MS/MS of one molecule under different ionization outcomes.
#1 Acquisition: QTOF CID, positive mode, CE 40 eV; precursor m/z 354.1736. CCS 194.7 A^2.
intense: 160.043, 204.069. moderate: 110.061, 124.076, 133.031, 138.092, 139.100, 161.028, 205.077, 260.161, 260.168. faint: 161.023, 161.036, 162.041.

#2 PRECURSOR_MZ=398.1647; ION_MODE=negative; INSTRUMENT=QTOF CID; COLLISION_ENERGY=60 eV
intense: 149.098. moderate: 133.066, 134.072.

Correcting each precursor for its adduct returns 353.1663 from 354.1736 as [M+H]+; 353.1665 from 398.1647 as [M+HCOO]-.
{"formula": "C18H27NO4S", "fragments": "from the [M+HCOO]- precursor, 149.098 C10H13O-; 134.072 C9H10O-; 133.066 C9H9O-", "smiles": "CC(C)(C)c1ccc(OCCNC(=O)CC2CCS(=O)(=O)C2)cc1"}
